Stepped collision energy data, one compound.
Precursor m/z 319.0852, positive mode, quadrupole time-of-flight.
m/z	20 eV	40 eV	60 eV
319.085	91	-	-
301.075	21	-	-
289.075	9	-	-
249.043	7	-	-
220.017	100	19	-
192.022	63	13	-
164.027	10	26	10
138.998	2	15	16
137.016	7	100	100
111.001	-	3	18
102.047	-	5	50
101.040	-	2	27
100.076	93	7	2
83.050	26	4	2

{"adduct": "[M+H]+", "formula": "C16H15ClN2O3", "smiles": "O=C(Cc1coc(-c2ccc(Cl)cc2)n1)NC1C2COCC21"}
